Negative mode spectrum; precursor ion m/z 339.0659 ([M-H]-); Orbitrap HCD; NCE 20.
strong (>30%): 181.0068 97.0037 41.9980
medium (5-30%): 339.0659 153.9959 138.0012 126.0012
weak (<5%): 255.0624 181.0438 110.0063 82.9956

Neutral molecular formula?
C15H12N6O2S
Main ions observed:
41.9980 CNO-
Please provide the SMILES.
Cn1nnc2ccc(-c3noc(CNC(=O)c4cccs4)n3)cc21
Compound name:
N-{[3-(1-methyl-1H-1,2,3-benzotriazol-6-yl)-1,2,4-oxadiazol-5-yl]methyl}thiophene-2-carboxamide
